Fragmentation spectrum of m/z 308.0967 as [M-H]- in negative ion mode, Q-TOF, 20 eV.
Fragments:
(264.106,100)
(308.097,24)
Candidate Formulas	C15H19NO4S (+1.6 ppm), C11H18F2N3O3P (-4.6 ppm), C8H19F3N3O4P (-8.3 ppm); 42 CHNOPSFCl formulas within 10 ppm
Formula	C15H19NO4S
Precursor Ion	C15H18NO4S-
Smiles	O=C(O)C1CCCN(S(=O)(=O)c2ccc3c(c2)CCC3)C1
